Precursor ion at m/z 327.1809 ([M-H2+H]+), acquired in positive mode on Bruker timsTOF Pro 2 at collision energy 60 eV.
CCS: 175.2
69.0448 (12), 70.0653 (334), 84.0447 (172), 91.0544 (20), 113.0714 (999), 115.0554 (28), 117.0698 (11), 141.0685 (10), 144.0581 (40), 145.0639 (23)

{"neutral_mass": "328.1899", "formula": "C18H24N4O2", "name": "6-[4-(pyrrolidin-3-yl)piperazine-1-carbonyl]-1,2,3,4-tetrahydroquinolin-2-one", "smiles": "c12cc(C(=O)N3CCN(C4CCNC4)CC3)ccc1NC(=O)CC2"}
